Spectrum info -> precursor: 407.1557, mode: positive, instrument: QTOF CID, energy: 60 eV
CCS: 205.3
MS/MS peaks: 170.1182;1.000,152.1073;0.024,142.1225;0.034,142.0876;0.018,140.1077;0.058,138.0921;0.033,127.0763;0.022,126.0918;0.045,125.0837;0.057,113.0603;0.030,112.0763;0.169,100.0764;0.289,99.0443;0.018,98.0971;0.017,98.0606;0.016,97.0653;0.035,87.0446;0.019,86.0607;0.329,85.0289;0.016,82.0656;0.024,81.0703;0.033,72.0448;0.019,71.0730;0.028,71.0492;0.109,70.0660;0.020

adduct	[M+H]+
neutral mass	406.1475
precursor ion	C19H24FN4O3S+
diagnostic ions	100.0764 = methylene-morpholinium
formula	C19H23FN4O3S
rdbe	10
groups	amide, tertiary amine, benzene ring, morpholine, aryl fluoride
smiles	O=C(NCc1ccc(F)cc1)c1nnc(CN2CCOC3(CCCOC3)C2)s1
name	5-({1,8-dioxa-4-azaspiro[5.5]undecan-4-yl}methyl)-N-[(4-fluorophenyl)methyl]-1,3,4-thiadiazole-2-carboxamide
